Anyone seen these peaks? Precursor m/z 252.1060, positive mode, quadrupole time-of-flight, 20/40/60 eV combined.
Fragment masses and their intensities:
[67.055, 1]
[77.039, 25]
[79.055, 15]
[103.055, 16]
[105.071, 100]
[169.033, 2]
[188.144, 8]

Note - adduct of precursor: [M+H-H2O]+. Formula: C13H19NO3S. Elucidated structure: O=S(=O)(CCc1ccccc1)NC1CCCC1O.
